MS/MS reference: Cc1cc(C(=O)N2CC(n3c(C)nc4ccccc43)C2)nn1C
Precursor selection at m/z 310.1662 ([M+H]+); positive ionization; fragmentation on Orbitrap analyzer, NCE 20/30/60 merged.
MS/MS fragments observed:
123.055/1000 <C6H7N2O+>
141.066/547
159.091/24 <C10H11N2+>
178.097/225 <C9H12N3O+>
310.166/765 <C17H20N5O+>
